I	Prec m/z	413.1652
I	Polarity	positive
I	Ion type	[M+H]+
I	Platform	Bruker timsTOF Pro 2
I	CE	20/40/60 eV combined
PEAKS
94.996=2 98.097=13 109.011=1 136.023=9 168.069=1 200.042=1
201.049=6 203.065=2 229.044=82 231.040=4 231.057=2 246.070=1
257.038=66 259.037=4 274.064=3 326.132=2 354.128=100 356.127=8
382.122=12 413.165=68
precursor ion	C21H25N4O3S+
fragments	382.122 C20H20N3O3S+, 354.128 C19H20N3O2S+, 229.044 C12H9N2OS+, 201.049 C11H9N2S+, 98.097 C6H12N+
formula	C21H24N4O3S
rdbe	12
groups	amide; furan; thiophene; pyrimidine
smiles	CNC(=O)C1(NC(=O)c2sc3nc(-c4ccco4)nc(C)c3c2C)CCCCC1
